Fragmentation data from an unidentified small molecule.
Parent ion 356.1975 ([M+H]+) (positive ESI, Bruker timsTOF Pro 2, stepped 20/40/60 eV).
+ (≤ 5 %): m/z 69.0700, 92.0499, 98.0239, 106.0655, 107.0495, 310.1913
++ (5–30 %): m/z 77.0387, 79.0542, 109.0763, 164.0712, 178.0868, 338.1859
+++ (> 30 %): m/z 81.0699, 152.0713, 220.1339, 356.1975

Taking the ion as [M+H]+, the neutral mass is 356.1975 - 1.0073 = 355.1902 Da.
How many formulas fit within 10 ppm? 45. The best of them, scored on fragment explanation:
C17H26FN3O4 -1.4 ppm, 97%
C20H25N3O3 +1.8 ppm, 98%
C15H26ClN7O +4.2 ppm, 98%
C14H26N7O2P +4.7 ppm, 100%
C13H22FN9O2 +6.1 ppm, 100%
Equal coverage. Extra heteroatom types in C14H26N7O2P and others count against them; C20H25N3O3 stands (+1.8 ppm, RDBE 10).
Fragment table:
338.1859 C20H24N3O2+, loss of water (H2O)
220.1339 C13H18NO2+, loss of C7H8N2O
178.0868 C10H12NO2+, loss of C10H14N2O
164.0712 C9H10NO2+, loss of C11H16N2O
152.0713 C8H10NO2+, loss of C12H16N2O
109.0763 C6H9N2+, loss of C14H17NO3
81.0699 C6H9+, loss of C14H17N3O3
79.0542 C6H7+, loss of C14H19N3O3
77.0387 C6H5+, loss of C14H21N3O3
Compound: Cc1cccc(NC(=O)C(CC(C)C)N2C(=O)C3CC=CCC3C2=O)n1; Formula: C20H25N3O3
